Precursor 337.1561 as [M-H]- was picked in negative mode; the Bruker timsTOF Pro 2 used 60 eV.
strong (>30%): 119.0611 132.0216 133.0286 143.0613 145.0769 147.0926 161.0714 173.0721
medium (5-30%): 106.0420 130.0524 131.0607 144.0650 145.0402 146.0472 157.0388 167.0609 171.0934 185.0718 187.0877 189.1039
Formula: C20H22N2O3
Smiles: COc1ccccc1CC(=O)N1CCCc2c(NC(C)=O)cccc21
